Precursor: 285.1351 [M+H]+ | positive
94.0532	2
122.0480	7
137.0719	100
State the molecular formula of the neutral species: C15H16N4O2. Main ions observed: 137.0719 C7H9N2O+; 122.0480 C6H6N2O+. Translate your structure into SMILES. CC(C)c1cc(C(=O)N2CC(=O)Nc3ccccc32)n[nH]1. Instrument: Bruker timsTOF Pro 2. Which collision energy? 40 eV. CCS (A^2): 165.7.
